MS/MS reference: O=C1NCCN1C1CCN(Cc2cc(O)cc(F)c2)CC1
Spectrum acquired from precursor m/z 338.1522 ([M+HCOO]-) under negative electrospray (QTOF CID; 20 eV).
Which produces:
over 30% at m/z 176.072 280.145 [C14H19FN3O2-] 338.151.
5 to 30% at m/z 201.104 278.130 [C14H17FN3O2-].
up to 5% at m/z 162.055 216.067 292.145 [C15H19FN3O2-] 308.144.
Ion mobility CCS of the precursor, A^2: 189.3
